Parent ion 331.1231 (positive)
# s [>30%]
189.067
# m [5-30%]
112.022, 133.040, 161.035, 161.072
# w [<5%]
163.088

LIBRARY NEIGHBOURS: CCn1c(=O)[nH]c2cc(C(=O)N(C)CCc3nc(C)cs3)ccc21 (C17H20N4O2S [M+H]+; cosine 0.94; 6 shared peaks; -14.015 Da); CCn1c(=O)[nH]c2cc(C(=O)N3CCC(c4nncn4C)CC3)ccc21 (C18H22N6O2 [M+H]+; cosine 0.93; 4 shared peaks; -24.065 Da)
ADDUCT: [M+H]+
NEUTRAL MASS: 330.1150
CANDIDATE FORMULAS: C11H21F2N2O5P (+0.6 ppm), C11H22O11 (-1.2 ppm), C16H18N4O2S (+2.4 ppm); 68 CHNOPSFCl formulas within 10 ppm
FORMULA: C16H18N4O2S
RDBE: 10
GROUPS: amide; benzene ring; imidazole; thiazole
SMILES: CCn1c(=O)[nH]c2cc(C(=O)N(C)CCc3nccs3)ccc21
INSTRUMENT: Bruker timsTOF Pro 2
COLLISION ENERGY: 40 eV
CCS: 182.7
